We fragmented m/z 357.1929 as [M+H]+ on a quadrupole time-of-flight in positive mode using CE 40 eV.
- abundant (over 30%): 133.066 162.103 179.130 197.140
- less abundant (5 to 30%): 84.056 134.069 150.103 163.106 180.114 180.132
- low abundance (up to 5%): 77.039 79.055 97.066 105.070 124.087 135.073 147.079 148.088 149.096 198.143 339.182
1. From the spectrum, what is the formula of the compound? C19H24N4O3
2. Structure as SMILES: Cn1cnnc1C1CC(O)C(CNC(=O)Cc2ccc3c(c2)CCO3)C1
